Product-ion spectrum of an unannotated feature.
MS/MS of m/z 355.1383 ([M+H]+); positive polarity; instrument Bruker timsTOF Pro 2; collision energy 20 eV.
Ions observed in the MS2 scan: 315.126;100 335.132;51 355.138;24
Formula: C16H17F3N4O2
Smiles: Cn1ccc(C(=O)NCC2CCc3nc(C(F)(F)F)cn3C2)cc1=O
